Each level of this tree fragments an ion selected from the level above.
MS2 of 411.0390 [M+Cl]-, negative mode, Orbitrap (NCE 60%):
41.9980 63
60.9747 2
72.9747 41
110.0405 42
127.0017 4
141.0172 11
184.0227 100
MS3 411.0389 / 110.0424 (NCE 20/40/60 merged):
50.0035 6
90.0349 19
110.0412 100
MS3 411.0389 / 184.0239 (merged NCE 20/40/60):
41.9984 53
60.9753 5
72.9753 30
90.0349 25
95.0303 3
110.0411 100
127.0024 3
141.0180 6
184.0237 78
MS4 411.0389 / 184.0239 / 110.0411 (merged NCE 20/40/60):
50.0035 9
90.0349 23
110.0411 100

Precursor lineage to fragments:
C18H14ClF2N2O3S-, minus C10H7ClFNO2 gives C8H7FNOS-, minus C2H2OS gives C6H5FN-
1. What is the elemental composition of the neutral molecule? C18H14F2N2O3S
2. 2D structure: c1(NC(=O)CSC2CC(=O)N(c3ccc(F)cc3)C2=O)cccc(F)c1
